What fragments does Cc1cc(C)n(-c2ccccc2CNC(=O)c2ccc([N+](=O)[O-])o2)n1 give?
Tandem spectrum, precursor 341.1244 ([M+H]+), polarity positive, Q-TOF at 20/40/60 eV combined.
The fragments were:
Product m/z|int|Ion
143.074|16|
144.081|14|
167.074|9|C12H9N+
168.080|8|C12H10N+
169.078|12|C11H9N2+
170.085|16|C11H10N2+
185.108|100|C12H13N2+
341.125|69|C17H17N4O4+
Ion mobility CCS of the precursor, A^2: 181.7
